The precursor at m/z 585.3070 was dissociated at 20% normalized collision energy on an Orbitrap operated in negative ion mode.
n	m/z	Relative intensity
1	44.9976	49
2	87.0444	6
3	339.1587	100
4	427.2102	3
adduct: [M+HCOO]-
formula: C32H44O7
class: Pregnane steroids
smiles: C(=O)(OCC(=O)C12OC(C3CCCCC3)OC1CC1C3CCC4=CC(=O)C=CC4(C)C3C(O)CC12C)C(C)C
name: Ciclesonide
